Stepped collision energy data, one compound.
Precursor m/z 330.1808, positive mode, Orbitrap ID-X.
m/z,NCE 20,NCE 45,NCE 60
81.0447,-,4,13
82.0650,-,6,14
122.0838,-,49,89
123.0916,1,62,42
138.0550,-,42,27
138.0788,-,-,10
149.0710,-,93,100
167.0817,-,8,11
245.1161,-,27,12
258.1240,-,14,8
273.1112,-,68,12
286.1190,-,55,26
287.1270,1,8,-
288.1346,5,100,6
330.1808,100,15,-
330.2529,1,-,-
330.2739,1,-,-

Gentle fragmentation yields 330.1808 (C18H24N3O3+) as the main ion, while stronger fragmentation makes 149.0710 (C8H9N2O+) the main ion.
Adduct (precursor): [M+H]+. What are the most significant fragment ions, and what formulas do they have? 288.1346 C15H18N3O3+; 286.1190 C15H16N3O3+; 273.1112 C14H15N3O3+; 258.1240 C14H16N3O2+; 149.0710 C8H9N2O+; 138.0550 C7H8NO2+; 123.0916 C7H11N2+; 122.0838 C7H10N2+. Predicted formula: C18H23N3O3. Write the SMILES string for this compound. C(C)(C)Oc1cc(NC(=O)c2cnc3n2CCCC3)ccc1OC.
